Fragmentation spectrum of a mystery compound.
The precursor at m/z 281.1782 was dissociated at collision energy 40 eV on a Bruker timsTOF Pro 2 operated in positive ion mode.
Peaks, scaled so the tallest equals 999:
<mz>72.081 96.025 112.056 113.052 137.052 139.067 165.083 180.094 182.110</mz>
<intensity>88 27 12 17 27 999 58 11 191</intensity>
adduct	[M+H]+
formula	C14H21FN4O
smiles	C1CN(C(=O)C(N)C(C)C)CCN1c1ccc(F)cn1
